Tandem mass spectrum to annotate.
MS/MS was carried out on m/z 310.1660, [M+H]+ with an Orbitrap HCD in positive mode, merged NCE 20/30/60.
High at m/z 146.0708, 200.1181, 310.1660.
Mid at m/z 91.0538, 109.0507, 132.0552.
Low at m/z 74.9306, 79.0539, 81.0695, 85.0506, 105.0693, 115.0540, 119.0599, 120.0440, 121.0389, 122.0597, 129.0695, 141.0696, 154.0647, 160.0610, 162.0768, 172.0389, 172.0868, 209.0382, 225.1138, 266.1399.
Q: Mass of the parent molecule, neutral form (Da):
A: 309.1590
Q: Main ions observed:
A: 200.1181 C12H14N3+, 146.0708 C8H8N3+, 132.0552 C7H6N3+
Q: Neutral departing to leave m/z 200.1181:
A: C5H6N2O
Q: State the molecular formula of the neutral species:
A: C17H19N5O
Q: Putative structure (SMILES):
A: c1(C#N)ccc(N2CCCC(COc3ncc(C)cn3)C2)nc1
